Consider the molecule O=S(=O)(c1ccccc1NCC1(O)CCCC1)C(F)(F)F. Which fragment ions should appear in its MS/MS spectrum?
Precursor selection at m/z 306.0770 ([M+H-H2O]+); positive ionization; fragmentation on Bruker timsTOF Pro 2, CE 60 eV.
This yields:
HIGH (30-100%): 104.0498 [C7H6N+]; 117.0588; 130.0655 [C9H8N+]; 132.0812 [C9H10N+]; 144.0812 [C10H10N+]
MID (5-30%): 77.0389 [C6H5+]; 78.0462 [C6H6+]; 79.0548 [C6H7+]; 81.0703 [C6H9+]; 93.0578 [C6H7N+]; 103.0543; 105.0702; 115.0546; 143.0734 [C10H9N+]; 157.0889 [C11H11N+]; 172.1122 [C12H14N+]
CCS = 159.2
